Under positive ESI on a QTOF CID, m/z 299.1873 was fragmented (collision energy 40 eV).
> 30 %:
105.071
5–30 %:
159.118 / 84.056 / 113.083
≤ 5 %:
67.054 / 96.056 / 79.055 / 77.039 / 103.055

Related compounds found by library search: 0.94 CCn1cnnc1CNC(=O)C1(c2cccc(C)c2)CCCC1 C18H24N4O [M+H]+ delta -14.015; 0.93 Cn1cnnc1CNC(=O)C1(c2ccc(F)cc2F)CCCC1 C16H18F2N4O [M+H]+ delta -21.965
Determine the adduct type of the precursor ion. [M+H]+
Possible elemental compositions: C17H22N4O (+2.2 ppm), C17H30S2 (+3.8 ppm), C11H24F2N4O3 (-5.4 ppm), C10H19FN10 (+7.4 ppm), C14H28F2O2S (+7.4 ppm); 17 CHNOPSFCl formulas within 10 ppm
What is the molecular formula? C17H22N4O
Formula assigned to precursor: C17H23N4O+
Fragment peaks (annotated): 159.118 C12H15+, 113.083 C4H9N4+, 105.071 C8H9+, 84.056 C3H6N3+, 67.054 C5H7+
Groups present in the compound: amide; benzene ring
Compound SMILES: Cc1cccc(C2(C(=O)NCc3nncn3C)CCCC2)c1
State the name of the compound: N-[(4-methyl-4H-1,2,4-triazol-3-yl)methyl]-1-(3-methylphenyl)cyclopentane-1-carboxamide
